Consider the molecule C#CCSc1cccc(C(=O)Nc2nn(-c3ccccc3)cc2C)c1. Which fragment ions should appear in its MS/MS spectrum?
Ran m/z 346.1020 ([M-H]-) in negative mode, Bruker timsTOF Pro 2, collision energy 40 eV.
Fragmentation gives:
- 108.004 (100) C6H4S-
- 306.071 (8) C17H12N3OS-
- 278.076 (6) C16H12N3S-
- 307.078 (6) C17H13N3OS-
- 134.007 (5) C7H4NS-
- 177.014 (3)
- 292.054 (3) C16H10N3OS-
- 147.027 (3) C9H7S-
- 308.085 (3) C17H14N3OS-
- 170.072 (2) C10H8N3-
